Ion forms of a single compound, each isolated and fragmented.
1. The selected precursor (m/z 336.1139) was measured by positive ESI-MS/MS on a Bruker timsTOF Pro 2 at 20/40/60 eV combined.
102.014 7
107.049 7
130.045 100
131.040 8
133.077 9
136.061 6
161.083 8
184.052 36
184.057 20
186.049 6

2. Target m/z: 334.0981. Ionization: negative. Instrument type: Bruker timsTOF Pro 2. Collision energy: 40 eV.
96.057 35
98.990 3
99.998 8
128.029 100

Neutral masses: 335.1066 from 336.1139 as [M+H]+; 335.1054 from 334.0981 as [M-H]-.
Question: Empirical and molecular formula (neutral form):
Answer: C14H17N5O3S
Question: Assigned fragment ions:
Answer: from the [M+H]+ precursor, 133.077 C8H9N2+, 130.045 C4H8N3S+, 102.014 C2H4N3S+
Question: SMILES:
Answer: CCn1cnnc1SCCC(=O)Nc1cccc([N+](=O)[O-])c1C
